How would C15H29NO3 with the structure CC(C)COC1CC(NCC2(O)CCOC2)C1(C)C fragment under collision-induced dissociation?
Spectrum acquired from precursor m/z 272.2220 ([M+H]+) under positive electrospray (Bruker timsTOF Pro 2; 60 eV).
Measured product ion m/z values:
94.065	52	C6H8N+
91.054	55	C7H7+
82.066	33	C5H8N+
81.070	965	C6H9+
80.049	31	C5H6N+
79.055	999	C6H7+
77.039	281	C6H5+
68.050	36	C4H6N+
65.039	36	C5H5+
CCS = 167.6
